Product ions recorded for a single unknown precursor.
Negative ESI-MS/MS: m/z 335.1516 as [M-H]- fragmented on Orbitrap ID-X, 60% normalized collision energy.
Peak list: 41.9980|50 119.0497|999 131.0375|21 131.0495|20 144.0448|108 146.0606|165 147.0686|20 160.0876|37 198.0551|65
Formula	C19H20N4O2
Smiles	CC(C)n1ncc2cc(C(=O)N3CCc4ccc(O)cc4C3)cnc21
